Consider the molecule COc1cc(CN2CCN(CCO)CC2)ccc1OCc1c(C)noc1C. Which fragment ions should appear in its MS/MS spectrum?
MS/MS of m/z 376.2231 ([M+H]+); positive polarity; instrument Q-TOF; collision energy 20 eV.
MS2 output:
up to 5% | 129.102 / 131.118 / 163.076 / 205.086 / 214.086
5 to 30% | 110.060 / 240.171
over 30% | 137.060 / 246.113 / 376.224
CCS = 178.9
